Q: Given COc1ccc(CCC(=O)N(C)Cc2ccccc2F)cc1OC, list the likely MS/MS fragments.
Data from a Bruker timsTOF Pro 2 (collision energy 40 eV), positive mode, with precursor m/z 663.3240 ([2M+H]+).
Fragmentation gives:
[109.0437 : 19.5 | 140.0857 : 40.4 | 151.0745 : 16.9 | 332.1652 : 100.0]
CCS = 257.2
